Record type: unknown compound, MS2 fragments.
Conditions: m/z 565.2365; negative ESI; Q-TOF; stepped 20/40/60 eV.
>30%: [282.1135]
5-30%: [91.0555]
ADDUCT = [2M-H]-
NEUTRAL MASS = 283.1208
PRECURSOR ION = C34H33N2O6-
FRAGMENTS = 282.1135 C17H16NO3-, 91.0555 C7H7-
FORMULA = C17H17NO3
RDBE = 10
GROUPS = carboxylic acid; amide; benzene ring
SMILES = O=C(O)CN(CCc1ccccc1)C(=O)c1ccccc1
NAME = 2-[1-phenyl-N-(2-phenylethyl)formamido]acetic acid
